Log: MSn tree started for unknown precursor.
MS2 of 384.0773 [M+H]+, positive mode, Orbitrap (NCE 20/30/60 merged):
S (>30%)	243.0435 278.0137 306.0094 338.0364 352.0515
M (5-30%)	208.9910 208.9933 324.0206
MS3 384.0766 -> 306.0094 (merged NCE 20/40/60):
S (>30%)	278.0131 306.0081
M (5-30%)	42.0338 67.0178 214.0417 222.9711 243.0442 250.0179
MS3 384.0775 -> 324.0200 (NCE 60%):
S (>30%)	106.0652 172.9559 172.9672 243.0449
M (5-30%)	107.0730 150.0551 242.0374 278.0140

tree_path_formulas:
C18H20Cl2NO4+ -(C3H10O2)-> C15H10Cl2NO2+
C18H20Cl2NO4+ -(C3H8O)-> C15H12Cl2NO3+
Elemental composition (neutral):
C18H19Cl2NO4
Superclass/class:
Pyridines and derivatives / Hydropyridines
Proposed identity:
felodipine
Compound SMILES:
CCOC(=O)C1=C(C)NC(C)=C(C(=O)OC)C1c1cccc(Cl)c1Cl
